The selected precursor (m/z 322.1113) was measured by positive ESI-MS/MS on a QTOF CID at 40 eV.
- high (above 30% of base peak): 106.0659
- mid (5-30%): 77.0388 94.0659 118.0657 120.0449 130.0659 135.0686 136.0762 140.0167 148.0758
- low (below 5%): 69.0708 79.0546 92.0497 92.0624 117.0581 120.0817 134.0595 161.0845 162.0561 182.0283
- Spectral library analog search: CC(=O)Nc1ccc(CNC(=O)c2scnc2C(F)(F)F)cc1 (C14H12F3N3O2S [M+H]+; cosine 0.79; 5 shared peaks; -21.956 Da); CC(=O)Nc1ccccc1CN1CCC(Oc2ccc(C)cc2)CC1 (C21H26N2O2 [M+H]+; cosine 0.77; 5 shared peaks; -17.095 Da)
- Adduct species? [M+H-NH3]+
- Suggest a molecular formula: C16H22N2O4S
- Identify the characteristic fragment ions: 77.0388 = phenyl
- Give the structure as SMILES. C1CCCC1S(=O)(=O)CC(=O)N(CCC(N)=O)c1ccccc1
